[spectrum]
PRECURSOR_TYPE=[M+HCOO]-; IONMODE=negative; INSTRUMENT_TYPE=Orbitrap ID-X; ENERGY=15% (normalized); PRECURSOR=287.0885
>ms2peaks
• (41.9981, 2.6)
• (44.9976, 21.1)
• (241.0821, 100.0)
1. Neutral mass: 242.0903
2. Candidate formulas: C6H10F4N6 (0.0 ppm), C10H14N2O5 (+0.1 ppm), C9H20FO2PS (-1.1 ppm), C13H19ClS (+2.9 ppm), C7H15FN2O6 (-4.6 ppm); 9 CHNOPSFCl formulas within 5 ppm
3. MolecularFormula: C10H14N2O5
4. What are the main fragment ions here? 241.0821 C10H13N2O5-
5. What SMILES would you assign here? Cc1cn(C2CC(O)C(CO)O2)c(=O)[nH]c1=O
6. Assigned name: Telbivudine
7. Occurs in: Streptomyces piomogenus, Homo sapiens, among others
